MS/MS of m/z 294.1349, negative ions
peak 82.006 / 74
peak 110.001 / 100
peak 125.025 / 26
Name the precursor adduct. [M-H]-. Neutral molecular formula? C15H21NO5. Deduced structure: COc1coc(C(=O)NCC2CC(C)OC(C)C2)cc1=O. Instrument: Bruker timsTOF Pro 2. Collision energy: 40 eV. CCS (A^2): 177.7.
